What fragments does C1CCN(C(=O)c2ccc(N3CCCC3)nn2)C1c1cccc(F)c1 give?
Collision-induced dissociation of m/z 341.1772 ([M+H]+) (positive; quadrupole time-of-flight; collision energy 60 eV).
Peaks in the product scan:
77.0389 36 C6H5+
78.0344 34 C5H4N+
80.0501 11
81.0450 11 C4H5N2+
84.0811 29
91.0546 20 C7H7+
92.0498 17
104.0500 17 C7H6N+
109.0453 41 C7H6F+
112.0220 88
120.0815 100
131.0610 15
148.0763 38
176.0822 13 C9H10N3O+
Collision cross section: 182.2
